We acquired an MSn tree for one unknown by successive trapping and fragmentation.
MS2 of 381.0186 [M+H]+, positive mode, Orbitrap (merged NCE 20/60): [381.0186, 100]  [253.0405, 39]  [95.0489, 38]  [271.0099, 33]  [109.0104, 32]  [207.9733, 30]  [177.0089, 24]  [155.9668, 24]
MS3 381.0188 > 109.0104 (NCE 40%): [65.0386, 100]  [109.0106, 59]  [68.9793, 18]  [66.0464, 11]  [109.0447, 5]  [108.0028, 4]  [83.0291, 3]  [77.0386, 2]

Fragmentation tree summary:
C16H9ClF3N4S+ -(C10H4ClF3N4)-> C6H5S+
Formula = C16H8ClF3N4S
Smiles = c12nnc(C(F)(F)F)n1c1cc(Cl)ccc1nc2Sc1ccccc1
